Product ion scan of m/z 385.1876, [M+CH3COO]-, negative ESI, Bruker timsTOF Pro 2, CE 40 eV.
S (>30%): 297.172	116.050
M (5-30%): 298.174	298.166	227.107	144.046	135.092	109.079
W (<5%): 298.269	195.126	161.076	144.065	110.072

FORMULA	C18H22N4O2
SMILES	Cn1cc(NC(=O)N2CCOC3(CCC3)C2)c(-c2ccccc2)n1
